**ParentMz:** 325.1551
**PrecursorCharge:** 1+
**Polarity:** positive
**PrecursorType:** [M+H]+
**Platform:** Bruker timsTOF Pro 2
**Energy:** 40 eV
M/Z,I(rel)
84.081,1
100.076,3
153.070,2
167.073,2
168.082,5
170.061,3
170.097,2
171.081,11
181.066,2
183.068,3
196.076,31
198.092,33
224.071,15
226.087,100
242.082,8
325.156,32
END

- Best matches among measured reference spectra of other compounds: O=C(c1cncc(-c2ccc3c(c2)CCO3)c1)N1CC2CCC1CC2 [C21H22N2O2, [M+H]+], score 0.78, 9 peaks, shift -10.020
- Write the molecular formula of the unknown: C19H20N2O3
- Proposed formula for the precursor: C19H21N2O3+
- Which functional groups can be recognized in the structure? amide; alcohol; benzene ring; pyridine; pyrrolidine
- Structure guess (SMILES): O=C(c1cncc(-c2ccc3c(c2)CCO3)c1)N1CCCC1CO
